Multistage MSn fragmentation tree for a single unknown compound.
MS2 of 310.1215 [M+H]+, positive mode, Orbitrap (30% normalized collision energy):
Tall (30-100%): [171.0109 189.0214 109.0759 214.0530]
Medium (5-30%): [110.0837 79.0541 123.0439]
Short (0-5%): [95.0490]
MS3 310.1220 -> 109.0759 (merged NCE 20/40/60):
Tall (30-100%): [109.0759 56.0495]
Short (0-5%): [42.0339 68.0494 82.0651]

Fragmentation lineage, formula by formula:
C14H20N3O3S+ -(C8H11NO3S)-> C6H9N2+
Q: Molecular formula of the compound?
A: C14H19N3O3S
Q: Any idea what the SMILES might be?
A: COc1ccccc1S(=O)(=O)N(C)Cc1cnn(C)c1C
